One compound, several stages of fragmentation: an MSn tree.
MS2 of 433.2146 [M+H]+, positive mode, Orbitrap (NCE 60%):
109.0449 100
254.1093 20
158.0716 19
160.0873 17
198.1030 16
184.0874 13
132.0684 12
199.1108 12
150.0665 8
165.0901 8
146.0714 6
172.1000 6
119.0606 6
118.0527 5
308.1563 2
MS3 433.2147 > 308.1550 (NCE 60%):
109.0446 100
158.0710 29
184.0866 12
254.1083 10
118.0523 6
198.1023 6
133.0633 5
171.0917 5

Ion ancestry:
C24H26FN6O+ -(C5H7N3O)-> C19H19FN3+
Which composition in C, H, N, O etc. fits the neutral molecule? C24H25FN6O. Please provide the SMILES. CN(c1nccc(=O)[nH]1)C1CCN(c2nc3ccccc3n2Cc2ccc(F)cc2)CC1. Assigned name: Mizolastine.
